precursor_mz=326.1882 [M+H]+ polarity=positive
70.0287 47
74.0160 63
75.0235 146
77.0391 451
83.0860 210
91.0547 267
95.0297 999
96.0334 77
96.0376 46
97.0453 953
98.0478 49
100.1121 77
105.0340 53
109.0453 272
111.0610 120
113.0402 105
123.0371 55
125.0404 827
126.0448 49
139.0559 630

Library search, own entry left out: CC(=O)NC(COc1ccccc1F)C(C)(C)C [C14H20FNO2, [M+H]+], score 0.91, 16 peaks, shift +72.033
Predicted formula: C16H24FN3O3
Q: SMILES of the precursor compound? CC(NC(N)=O)C(=O)NC(COc1ccccc1F)C(C)(C)C
MS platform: Bruker timsTOF Pro 2
Collision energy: 60 eV
Collision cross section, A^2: 177.8
